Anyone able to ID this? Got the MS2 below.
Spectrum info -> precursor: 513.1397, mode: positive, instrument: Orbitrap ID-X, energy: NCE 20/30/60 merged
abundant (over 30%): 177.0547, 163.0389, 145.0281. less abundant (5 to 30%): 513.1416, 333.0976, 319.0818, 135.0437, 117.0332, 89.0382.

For [M+H-H2O]+ the neutral molecule weighs 513.1397 + 17.0033 = 530.1430.
There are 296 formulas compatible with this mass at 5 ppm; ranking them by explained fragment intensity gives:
C22H23ClN8O6 +0.2 ppm, 100%
C19H26N6O10S -0.2 ppm, 100%
C21H23N8O7P +0.5 ppm, 100%
C27H30O7S2 -0.6 ppm, 100%
C26H26O12 +1.1 ppm, 100%
Result: C26H26O12 (+1.1 ppm, RDBE 14). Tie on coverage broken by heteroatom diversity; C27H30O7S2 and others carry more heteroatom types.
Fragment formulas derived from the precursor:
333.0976 C17H17O7+, loss of C9H8O4
319.0818 C16H15O7+, loss of C10H10O4
177.0547 C10H9O3+, loss of C16H16O8; feruloyl acylium
163.0389 C9H7O3+, loss of C17H18O8; caffeoyl acylium
145.0281 C9H5O2+, loss of C17H20O9
135.0437 C8H7O2+, loss of C18H18O9
117.0332 C8H5O+, loss of C18H20O10
Substructure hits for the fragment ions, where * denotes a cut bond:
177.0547 *C(=O)C=Cc1ccc(O)c(OC)c1
163.0389 *C(=O)C=Cc1ccc(O)c(O)c1
135.0437 *C=Cc1ccc(O)c(O)c1
The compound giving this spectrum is 4-Caffeoyl-5-feruloylquinic acid, C26H26O12, SMILES COc1cc(C=CC(=O)OC2CC(O)(C(=O)O)CC(O)C2OC(=O)C=Cc2ccc(O)c(O)c2)ccc1O.
Which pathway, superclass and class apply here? Shikimates and Phenylpropanoids / Phenylpropanoids (C6-C3) / Cinnamic acids and derivatives
Known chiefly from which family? Rubiaceae
